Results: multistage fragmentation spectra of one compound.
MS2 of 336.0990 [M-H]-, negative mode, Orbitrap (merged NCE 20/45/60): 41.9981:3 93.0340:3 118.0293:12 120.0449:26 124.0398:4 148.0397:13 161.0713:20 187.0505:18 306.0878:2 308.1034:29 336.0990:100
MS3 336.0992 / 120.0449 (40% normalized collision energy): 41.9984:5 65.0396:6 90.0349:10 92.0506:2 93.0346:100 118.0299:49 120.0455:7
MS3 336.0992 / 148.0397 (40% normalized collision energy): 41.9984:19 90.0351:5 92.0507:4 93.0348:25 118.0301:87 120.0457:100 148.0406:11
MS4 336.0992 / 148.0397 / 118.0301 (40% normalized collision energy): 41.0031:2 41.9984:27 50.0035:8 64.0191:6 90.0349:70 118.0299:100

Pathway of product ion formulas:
C18H14N3O4-, minus C11H8N2O3 gives C7H6NO-
C18H14N3O4-, minus C10H8N2O2 gives C8H6NO2-, minus CH2O gives C7H4NO-
FORMULA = C18H15N3O4
SMILES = O=C1CCc2cc(NC(=O)c3ccc4c(c3)OCC(=O)N4)ccc2N1
